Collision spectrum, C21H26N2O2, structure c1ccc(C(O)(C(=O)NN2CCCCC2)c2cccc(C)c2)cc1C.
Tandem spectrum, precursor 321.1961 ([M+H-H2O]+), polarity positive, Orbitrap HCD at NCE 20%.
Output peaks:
321.1967 999 C21H25N2O+
84.0808 767 C5H10N+
99.0918 250 C5H11N2+
237.1152 241 C16H15NO+
195.1172 192 C15H15+
236.1074 147 C16H14NO+
82.0652 64 C5H8N+
238.1228 40 C16H16NO+
